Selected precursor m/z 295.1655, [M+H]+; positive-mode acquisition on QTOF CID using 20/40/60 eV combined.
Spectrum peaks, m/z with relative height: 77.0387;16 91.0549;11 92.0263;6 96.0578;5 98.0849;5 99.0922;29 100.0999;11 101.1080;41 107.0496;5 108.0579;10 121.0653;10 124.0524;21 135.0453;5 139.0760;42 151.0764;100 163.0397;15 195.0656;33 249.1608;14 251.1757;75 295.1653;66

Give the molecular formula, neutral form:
C15H22N2O4
Please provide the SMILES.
COc1cc(OC)cc(C(C(=O)O)N2CCN(C)CC2)c1
